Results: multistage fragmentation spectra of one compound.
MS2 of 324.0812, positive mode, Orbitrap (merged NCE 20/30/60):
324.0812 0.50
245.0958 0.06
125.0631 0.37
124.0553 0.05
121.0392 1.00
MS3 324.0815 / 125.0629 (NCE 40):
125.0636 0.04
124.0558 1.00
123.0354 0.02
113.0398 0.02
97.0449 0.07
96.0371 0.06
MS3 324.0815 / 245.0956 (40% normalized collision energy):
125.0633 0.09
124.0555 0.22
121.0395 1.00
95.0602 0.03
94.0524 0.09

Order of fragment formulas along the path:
C14H15FN3O3S+, minus CH3O2S gives C13H12FN3O+
1. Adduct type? [M+H]+
2. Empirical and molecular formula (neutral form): C14H14FN3O3S
3. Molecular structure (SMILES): CS(=O)(=O)N(CC(=O)Nc1cccnc1)c1cccc(F)c1
